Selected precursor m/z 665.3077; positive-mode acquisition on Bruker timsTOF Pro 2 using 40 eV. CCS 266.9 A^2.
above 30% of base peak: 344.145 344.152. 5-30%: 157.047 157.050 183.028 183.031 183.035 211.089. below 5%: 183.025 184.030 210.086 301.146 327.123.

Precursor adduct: [2M+Na]+. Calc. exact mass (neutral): 321.1590. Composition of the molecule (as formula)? C18H19N5O. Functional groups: urea, benzene ring, pyridine. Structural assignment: c1cccn2c(NC(=O)NC(c3ccccc3)C3CC3C)nnc12.
